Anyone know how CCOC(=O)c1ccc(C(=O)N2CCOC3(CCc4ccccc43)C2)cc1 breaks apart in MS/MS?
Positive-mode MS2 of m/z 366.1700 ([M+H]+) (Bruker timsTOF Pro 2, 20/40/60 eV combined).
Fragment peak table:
177.0554|1000; 366.1700|965; 149.0246|782; 129.0706|421; 221.0817|263; 128.0628|233; 121.0292|228; 238.1082|191; 127.0551|81; 172.1129|74; 103.0186|67; 193.0502|41; 93.0344|25; 220.0976|23; 320.1286|22
CCS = 192.7
